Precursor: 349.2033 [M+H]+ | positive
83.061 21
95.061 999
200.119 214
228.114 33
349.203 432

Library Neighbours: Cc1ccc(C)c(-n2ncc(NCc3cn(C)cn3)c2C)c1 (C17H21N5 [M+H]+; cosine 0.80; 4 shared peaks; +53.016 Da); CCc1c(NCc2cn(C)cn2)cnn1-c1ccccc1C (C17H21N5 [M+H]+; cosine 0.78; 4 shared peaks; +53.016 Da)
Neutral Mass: 348.1950
Candidate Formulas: C13H26ClFN8 (+2.1 ppm), C21H24N4O (+2.9 ppm), C13H25F5N4O (+3.4 ppm), C21H32S2 (+4.3 ppm), C10H26F2N6O5 (+7.9 ppm); 32 CHNOPSFCl formulas within 10 ppm
Formula: C21H24N4O
Fragments: 228.114 C13H14N3O+; 200.119 C12H14N3+; 95.061 C5H7N2+
Name: N-ethyl-2-(4-{[(1-methyl-1H-imidazol-2-yl)methyl]amino}phenyl)-N-phenylacetamide
Smiles: CCN(C(=O)Cc1ccc(NCc2nccn2C)cc1)c1ccccc1
Instrument: Bruker timsTOF Pro 2
Collision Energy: stepped 20/40/60 eV
Ccs: 186.2
